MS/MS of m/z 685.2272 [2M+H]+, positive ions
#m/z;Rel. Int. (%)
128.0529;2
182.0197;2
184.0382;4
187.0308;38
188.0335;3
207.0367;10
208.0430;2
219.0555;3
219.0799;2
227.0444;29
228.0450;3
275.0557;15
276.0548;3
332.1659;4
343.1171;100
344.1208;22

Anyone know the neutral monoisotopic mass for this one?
342.1104
Elemental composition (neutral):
C15H14F4N4O
Product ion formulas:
343.1171 C15H15F4N4O+
Ring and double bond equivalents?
9
Which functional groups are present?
amide; benzene ring; trifluoromethyl; aryl fluoride
What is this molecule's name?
N-cyclopentyl-1-(2-fluorophenyl)-5-(trifluoromethyl)-1H-1,2,3-triazole-4-carboxamide
Give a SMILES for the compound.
FC(F)(F)c1c(C(=O)NC2CCCC2)nnn1-c1ccccc1F
Instrument:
Bruker timsTOF Pro 2
Collision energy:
20/40/60 eV combined
CCS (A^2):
251.0
